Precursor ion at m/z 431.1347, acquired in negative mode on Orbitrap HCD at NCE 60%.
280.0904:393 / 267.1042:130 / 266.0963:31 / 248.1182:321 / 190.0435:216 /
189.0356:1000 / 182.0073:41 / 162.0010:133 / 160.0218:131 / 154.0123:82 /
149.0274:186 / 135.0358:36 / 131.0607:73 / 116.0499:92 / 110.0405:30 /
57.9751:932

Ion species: [M-H]-. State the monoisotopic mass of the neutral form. 432.1420. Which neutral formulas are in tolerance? C16H28ClF6O2P (0.0 ppm), C24H21FN4OS (-0.1 ppm), C18H26ClF5N2S (-1.3 ppm), C17H25ClN4O7 (+1.9 ppm); 117 CHNOPSFCl formulas within 5 ppm. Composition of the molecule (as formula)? C24H21FN4OS. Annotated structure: c1ccccc1Cc1nnc(SCC(=O)Nc2ccc(F)cc2)n1Cc1ccccc1.
